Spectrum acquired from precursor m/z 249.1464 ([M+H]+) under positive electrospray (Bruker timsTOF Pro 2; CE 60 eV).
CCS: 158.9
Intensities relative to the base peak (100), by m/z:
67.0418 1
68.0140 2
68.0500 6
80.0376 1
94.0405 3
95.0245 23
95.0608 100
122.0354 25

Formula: C11H16N6O
Smiles: CN(C)C(=O)c1cn[nH]c1NCc1ccnn1C
